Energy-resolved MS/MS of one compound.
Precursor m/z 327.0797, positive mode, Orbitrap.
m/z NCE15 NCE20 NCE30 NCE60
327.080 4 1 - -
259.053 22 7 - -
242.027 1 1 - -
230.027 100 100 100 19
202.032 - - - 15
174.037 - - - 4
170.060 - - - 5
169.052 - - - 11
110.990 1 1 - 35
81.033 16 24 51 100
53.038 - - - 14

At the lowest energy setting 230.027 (C12H8NO2S+) is the base peak; at the highest, 81.033 (C5H5O+) is.
1. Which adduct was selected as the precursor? [M+H]+
2. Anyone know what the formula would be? C17H14N2O3S
3. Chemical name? N-(3-{[(2-furylmethyl)amino]carbonyl}phenyl)-2-thiophenecarboxamide
4. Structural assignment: O=C(NCc1ccco1)c1cccc(NC(=O)c2cccs2)c1
